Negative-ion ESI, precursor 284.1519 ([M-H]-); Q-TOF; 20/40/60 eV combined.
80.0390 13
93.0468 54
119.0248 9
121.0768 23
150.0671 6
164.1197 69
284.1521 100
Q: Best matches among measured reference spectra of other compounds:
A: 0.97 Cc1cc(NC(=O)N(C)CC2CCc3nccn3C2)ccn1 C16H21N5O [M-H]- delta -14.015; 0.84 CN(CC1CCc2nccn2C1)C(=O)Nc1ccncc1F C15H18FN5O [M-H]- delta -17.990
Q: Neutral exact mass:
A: 285.1590
Q: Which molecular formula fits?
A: C15H19N5O
Q: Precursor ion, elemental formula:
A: C15H18N5O-
Q: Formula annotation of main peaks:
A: 164.1197 C9H14N3-; 121.0768 C7H9N2-; 119.0248 C6H3N2O-; 93.0468 C5H5N2-; 80.0390 C4H4N2-
Q: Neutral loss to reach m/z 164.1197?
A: C6H4N2O
Q: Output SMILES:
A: CN(CC1CCc2nccn2C1)C(=O)Nc1ccncc1
